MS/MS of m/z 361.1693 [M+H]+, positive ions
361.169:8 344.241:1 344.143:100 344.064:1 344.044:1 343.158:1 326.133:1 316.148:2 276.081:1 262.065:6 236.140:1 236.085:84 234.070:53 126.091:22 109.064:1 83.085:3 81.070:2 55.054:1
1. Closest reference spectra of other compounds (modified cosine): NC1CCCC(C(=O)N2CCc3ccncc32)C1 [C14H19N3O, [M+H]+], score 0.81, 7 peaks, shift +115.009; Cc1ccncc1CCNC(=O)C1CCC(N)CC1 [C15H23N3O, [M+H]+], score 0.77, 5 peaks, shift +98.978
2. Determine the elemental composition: C18H24N4O2S
3. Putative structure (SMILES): n1c(N2CCOCC2)sc2cc(NC(=O)C3CCCC(N)C3)ccc12
4. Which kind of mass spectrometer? Orbitrap ID-X
5. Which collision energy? NCE 30%
